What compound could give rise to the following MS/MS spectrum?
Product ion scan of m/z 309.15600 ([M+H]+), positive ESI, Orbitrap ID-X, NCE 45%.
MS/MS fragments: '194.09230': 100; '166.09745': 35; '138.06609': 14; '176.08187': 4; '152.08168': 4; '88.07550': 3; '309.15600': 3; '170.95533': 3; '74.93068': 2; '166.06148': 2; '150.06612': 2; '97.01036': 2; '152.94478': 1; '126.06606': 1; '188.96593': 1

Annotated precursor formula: C14H21N4O4+
What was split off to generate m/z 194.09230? C5H9NO2
Anyone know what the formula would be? C14H20N4O4
Compute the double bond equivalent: 7
SMILES: COc1cnc(N2CCOC(C(=O)N3CCOCC3)C2)nc1
